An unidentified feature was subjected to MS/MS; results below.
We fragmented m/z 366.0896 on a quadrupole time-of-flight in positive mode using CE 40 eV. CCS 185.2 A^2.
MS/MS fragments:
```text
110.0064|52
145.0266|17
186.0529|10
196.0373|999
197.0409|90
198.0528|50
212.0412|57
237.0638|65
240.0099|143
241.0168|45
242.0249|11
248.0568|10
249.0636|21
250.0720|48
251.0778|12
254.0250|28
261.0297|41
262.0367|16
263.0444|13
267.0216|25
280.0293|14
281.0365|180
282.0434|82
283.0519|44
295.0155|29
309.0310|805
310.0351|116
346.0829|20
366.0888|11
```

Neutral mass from [M+H]+: 366.0896 - 1.0073 = 365.0823 Da.
My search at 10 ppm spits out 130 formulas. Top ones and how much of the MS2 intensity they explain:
C11H19N5O5S2 -1.2 ppm, 95%
C12H12FN9O2S +1.2 ppm, 96%
C17H14F3N3OS +3.7 ppm, 96%
Fragments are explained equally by C17H14F3N3OS and C12H12FN9O2S; identified formula C17H14F3N3OS (+3.7 ppm, RDBE 11).
Sub-formulas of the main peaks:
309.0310 C14H8F3N2OS+, loss of C3H7N
283.0519 C13H10F3N2S+, loss of C4H5NO
281.0365 C13H8F3N2S+, loss of C4H7NO
261.0297 C13H7F2N2S+, loss of C4H8FNO
The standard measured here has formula C17H14F3N3OS and structure Cc1nn(-c2cccc(C(F)(F)F)c2)c2sc(C(=O)NC3CC3)cc12.
